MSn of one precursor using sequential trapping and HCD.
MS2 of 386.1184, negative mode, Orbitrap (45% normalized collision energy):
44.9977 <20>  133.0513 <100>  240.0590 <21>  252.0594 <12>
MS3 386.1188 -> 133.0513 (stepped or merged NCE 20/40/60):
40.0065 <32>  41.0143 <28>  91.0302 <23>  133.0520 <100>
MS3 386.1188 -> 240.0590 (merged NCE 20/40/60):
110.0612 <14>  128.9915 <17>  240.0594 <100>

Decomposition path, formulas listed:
C19H18ClFN5O- -(C13H13ClFNO)-> C6H5N4-
Question: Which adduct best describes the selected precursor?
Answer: [M-H]-
Question: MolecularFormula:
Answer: C19H19ClFN5O
Question: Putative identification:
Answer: N-[(3-CHLORO-4-FLUOROPHENYL)METHYL]-1-{[1,2,4]TRIAZOLO[4,3-A]PYRIDIN-3-YL}PIPERIDINE-4-CARBOXAMIDE
Question: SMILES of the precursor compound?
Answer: O=C(NCc1ccc(F)c(Cl)c1)C1CCN(c2nnc3ccccn23)CC1
